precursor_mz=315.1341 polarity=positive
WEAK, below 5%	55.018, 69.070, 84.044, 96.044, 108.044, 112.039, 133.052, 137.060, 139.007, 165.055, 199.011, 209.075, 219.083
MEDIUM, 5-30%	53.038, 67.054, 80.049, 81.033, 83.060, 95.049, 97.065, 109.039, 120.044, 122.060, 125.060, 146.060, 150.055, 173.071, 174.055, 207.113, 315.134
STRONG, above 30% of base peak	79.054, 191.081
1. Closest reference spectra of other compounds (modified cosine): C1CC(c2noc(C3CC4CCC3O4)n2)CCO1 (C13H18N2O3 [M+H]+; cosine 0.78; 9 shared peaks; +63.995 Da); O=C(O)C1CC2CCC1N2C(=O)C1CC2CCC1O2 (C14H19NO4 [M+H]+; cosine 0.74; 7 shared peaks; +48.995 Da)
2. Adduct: [M+H]+
3. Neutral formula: C17H18N2O4
4. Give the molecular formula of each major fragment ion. 191.081 C10H11N2O2+, 174.055 C10H8NO2+, 173.071 C10H9N2O+, 83.060 C4H7N2+, 79.054 C6H7+
5. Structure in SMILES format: c1ccc2c(c1)OCC(Cc1noc(C3CC4CCC3O4)n1)O2
6. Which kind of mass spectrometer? Orbitrap ID-X
7. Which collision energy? merged NCE 20/30/60
